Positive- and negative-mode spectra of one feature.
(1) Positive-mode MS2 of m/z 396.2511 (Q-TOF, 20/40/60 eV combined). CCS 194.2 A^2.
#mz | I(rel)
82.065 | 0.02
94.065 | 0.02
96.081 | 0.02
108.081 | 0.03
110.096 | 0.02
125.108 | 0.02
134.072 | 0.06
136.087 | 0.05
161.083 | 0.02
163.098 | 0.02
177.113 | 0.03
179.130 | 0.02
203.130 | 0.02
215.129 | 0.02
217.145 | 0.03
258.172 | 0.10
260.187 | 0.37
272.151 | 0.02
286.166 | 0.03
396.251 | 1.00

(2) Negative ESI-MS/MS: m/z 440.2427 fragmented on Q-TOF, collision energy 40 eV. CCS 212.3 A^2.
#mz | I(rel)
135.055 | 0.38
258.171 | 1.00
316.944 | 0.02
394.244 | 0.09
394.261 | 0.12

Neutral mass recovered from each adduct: 395.2438 from 396.2511 as [M+H]+; 395.2445 from 440.2427 as [M+HCOO]-.
formula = C21H29N7O
fragments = from the [M+HCOO]- precursor, 258.171 C14H20N5-, 135.055 C7H7N2O-
smiles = CN1CC2CN(c3cc4c(nn3)CCN(C(=O)NCC3(CC#N)CC3)C4)CC2C1
